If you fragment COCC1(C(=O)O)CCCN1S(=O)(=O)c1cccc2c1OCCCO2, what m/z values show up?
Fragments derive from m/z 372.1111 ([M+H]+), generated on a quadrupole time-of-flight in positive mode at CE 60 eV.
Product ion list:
107.0133:100 114.0917:40 82.0659:30 77.0397:22 91.0549:22 80.0498:11 121.0293:8 79.0189:8 103.0551:7 93.0703:6 85.0656:4 93.0339:4 112.0768:3 98.0604:3 121.0661:2 79.0549:2 86.0611:2
